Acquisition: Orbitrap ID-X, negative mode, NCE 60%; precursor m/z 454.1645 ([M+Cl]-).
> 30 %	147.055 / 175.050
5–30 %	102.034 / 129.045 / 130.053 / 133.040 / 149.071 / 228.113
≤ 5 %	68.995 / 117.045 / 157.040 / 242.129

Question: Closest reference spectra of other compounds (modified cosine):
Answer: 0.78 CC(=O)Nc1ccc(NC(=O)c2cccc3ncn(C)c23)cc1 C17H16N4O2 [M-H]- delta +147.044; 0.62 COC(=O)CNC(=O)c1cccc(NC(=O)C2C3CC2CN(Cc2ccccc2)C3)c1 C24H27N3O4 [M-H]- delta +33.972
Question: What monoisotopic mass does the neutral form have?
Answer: 419.1957
Question: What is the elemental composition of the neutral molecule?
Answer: C23H25N5O3
Question: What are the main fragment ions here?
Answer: 228.113 C13H14N3O-; 175.050 C9H7N2O2-; 147.055 C8H7N2O-; 133.040 C7H5N2O-; 129.045 C8H5N2-
Question: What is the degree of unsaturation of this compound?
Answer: 14
Question: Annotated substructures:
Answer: amide; benzene ring; piperidine; pyrazole
Question: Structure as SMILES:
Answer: c1(NC(=O)Cn2nc(C(=O)N3CCCCC3)c3ccccc32)ccc(NC(C)=O)cc1
Question: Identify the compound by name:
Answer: N-(4-ACETAMIDOPHENYL)-2-[3-(PIPERIDINE-1-CARBONYL)-1H-INDAZOL-1-YL]ACETAMIDE
